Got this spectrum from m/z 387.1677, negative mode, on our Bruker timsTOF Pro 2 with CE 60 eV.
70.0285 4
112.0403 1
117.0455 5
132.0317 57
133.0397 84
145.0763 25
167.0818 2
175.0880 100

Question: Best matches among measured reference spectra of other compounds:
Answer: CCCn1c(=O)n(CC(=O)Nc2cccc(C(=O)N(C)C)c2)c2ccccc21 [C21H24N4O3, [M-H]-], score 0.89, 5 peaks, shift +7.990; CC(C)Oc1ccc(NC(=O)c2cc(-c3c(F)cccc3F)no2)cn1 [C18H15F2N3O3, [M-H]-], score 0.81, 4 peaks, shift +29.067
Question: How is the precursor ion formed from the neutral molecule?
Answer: [M-H]-
Question: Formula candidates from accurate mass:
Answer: C19H24N4O5 (+0.8 ppm), C21H34Cl2S (-2.2 ppm), C12H29N4O8P (+6.9 ppm); 100 CHNOPSFCl formulas within 10 ppm
Question: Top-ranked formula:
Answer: C19H24N4O5
Question: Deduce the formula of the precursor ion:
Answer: C19H23N4O5-
Question: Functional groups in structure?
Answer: carboxylic acid; amide; lactam; benzene ring; piperazine; imidazole
Question: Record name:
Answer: 2-{3-oxo-1-[3-(2-oxo-3-propyl-2,3-dihydro-1H-1,3-benzodiazol-1-yl)propanoyl]piperazin-2-yl}acetic acid
Question: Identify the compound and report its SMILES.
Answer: CCCn1c(=O)n(CCC(=O)N2CCNC(=O)C2CC(=O)O)c2ccccc21
